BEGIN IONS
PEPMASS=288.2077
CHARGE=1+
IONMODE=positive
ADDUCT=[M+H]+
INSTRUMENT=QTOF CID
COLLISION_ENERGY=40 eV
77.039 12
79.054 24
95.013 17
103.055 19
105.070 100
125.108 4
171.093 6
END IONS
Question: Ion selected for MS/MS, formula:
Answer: C17H26N3O+
Question: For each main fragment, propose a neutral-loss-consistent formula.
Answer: 105.070 C8H9+, 103.055 C8H7+, 79.054 C6H7+
Question: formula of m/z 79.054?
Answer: C6H7+
Question: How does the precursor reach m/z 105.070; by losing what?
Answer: C9H17N3O
Question: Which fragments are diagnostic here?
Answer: 77.039 = phenyl
Question: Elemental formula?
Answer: C17H25N3O
Question: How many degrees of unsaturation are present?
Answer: 7
Question: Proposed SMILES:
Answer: COCc1cccc(CNCc2c[nH]nc2C(C)(C)C)c1
